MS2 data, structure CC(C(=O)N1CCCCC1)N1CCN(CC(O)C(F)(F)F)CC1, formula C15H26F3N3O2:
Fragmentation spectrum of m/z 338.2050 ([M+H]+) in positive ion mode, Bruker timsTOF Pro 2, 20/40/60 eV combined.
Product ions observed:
strong (>30%): 225.1217 338.2061
medium (5-30%): 84.0816 168.0636
weak (<5%): 97.0768 112.1000 113.0215 196.0828
Collision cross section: 179.4
